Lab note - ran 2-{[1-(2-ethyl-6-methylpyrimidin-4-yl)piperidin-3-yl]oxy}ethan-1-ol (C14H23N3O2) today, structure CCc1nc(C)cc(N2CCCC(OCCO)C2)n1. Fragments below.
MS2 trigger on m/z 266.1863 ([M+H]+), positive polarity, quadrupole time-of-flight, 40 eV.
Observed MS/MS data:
204.150 100 C12H18N3+
266.187 92 C14H24N3O2+
176.119 72 C10H14N3+
150.103 31 C8H12N3+
151.110 17
222.161 14 C12H20N3O+
122.084 12 C7H10N2+
163.111 12
164.118 11 C9H14N3+
162.103 9 C9H12N3+
121.076 6 C7H9N2+
138.103 6 C7H12N3+
190.134 5 C11H16N3+
84.045 5 C4H6NO+
84.081 5 C5H10N+
123.092 4 C7H11N2+
126.092 4 C7H12NO+
137.097 4
108.081 3 C7H10N+
Ion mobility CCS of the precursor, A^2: 161.7
